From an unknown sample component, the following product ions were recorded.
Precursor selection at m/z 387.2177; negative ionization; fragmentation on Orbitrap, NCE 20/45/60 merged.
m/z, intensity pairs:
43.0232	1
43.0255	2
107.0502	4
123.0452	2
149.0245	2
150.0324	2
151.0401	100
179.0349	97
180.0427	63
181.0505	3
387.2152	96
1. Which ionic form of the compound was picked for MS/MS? [M-H]-
2. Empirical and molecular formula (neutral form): C23H32O5
3. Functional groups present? aldehyde; phenol; alcohol; benzene ring
4. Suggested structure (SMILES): CC1CCC2C(=CCC(O)C2(C)C)C1(C)Cc1c(O)cc(CO)c(C=O)c1O
5. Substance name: Myrothecisin D
